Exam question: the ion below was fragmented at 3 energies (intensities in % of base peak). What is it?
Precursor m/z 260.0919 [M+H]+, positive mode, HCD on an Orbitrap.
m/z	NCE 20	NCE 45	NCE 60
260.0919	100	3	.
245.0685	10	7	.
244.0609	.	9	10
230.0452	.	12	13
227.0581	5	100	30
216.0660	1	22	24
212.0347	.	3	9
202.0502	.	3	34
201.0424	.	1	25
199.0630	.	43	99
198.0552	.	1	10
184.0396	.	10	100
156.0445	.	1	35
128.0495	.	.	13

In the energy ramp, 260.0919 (C14H14NO4+) starts as the base peak and 184.0396 (C11H6NO2+) ends as it.
Question: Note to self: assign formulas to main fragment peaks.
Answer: 230.0452 C12H8NO4+; 227.0581 C13H9NO3+; 216.0660 C12H10NO3+; 202.0502 C11H8NO3+; 201.0424 C11H7NO3+; 199.0630 C12H9NO2+; 184.0396 C11H6NO2+
Question: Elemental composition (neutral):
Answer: C14H13NO4
Question: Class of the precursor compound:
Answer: Furanoquinolines
Question: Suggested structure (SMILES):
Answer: COc1ccc2c(OC)c3ccoc3nc2c1OC
Question: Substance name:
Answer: Skimmianine
